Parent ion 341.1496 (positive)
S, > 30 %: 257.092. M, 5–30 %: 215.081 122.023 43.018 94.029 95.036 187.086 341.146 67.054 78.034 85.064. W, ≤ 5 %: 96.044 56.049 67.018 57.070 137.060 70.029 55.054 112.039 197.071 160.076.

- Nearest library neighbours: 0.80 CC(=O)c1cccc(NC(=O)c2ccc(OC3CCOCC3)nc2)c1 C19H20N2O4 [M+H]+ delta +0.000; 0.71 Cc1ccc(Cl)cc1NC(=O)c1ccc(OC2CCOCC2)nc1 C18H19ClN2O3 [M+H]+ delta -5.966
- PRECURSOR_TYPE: [M+H]+
- Candidate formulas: C19H20N2O4 (0.0 ppm), C10H22FN6O4P (-0.3 ppm), C19H26ClFS (-1.3 ppm), C16H24ClF3O2 (+1.9 ppm), C14H21ClN6O2 (+2.6 ppm); 30 CHNOPSFCl formulas within 5 ppm
- Formula: C19H20N2O4
- Main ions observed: 257.092 C14H13N2O3+; 215.081 C12H11N2O2+; 122.023 C6H4NO2+; 94.029 C5H4NO+; 43.018 C2H3O+
- RDBE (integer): 11
- Connectivity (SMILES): CC(=O)c1ccc(NC(=O)c2ccnc(OC3CCOCC3)c2)cc1
- MS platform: Orbitrap ID-X, MSn scans merged into one pseudo-MS2
- CE: merged NCE 15/20/40/60
